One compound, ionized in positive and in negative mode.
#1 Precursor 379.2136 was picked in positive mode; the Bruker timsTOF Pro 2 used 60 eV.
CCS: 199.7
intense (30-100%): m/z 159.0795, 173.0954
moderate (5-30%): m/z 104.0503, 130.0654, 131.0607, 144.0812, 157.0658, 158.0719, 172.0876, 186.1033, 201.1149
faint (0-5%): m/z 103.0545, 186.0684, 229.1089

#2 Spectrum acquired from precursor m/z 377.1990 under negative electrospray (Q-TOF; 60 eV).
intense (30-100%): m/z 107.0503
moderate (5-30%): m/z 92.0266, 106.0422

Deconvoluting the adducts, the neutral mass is 378.2063 from 379.2136 as [M+H]+, 378.2063 from 377.1990 as [M-H]-.
Formula	C22H26N4O2
Fragments	from the [M+H]+ precursor, 201.1149 C11H13N4+, 186.1033 C11H12N3+, 172.0876 C10H10N3+, 158.0719 C9H8N3+, 130.0654 C9H8N+
Smiles	n1(C(C)C)ncc2c(C(=O)NCCOc3cccc(C)c3)cc(C3CC3)nc21
Name	6-cyclopropyl-N-[2-(3-methylphenoxy)ethyl]-1-(propan-2-yl)-1H-pyrazolo[3,4-b]pyridine-4-carboxamide
